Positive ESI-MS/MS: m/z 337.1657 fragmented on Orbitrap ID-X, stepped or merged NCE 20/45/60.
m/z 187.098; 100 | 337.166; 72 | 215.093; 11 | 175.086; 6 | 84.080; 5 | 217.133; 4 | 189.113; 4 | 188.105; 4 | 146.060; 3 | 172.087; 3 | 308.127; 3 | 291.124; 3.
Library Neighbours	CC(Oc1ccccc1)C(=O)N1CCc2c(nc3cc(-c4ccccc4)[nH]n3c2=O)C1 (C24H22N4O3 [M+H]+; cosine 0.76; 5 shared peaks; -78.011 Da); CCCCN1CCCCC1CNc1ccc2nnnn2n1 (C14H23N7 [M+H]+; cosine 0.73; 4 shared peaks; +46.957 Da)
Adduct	[M+H]+
Neutral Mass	336.1586
Candidate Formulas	C19H20N4O2 (-0.6 ppm), C16H29FO2S2 (-2.6 ppm), C12H17FN10O (+4.0 ppm); 22 CHNOPSFCl formulas within 5 ppm
Formula	C19H20N4O2
Fragments	215.093 C11H11N4O+; 189.113 C10H13N4+; 188.105 C10H12N4+; 187.098 C10H11N4+; 146.060 C9H8NO+
Smiles	CCOc1ccccc1C(=O)NCc1cc(-c2ccncc2)nn1C
